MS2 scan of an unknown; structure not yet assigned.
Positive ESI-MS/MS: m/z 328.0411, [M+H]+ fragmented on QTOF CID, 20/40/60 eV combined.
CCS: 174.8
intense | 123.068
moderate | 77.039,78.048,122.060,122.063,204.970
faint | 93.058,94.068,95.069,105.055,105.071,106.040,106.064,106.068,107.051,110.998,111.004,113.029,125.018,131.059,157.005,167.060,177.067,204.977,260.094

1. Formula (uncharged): C14H14ClNO4S
2. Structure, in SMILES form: COc1ccc(S(=O)(=O)Nc2c(C)cccc2O)cc1Cl
3. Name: 3-chloro-N-(2-hydroxy-6-methylphenyl)-4-methoxybenzene-1-sulfonamide
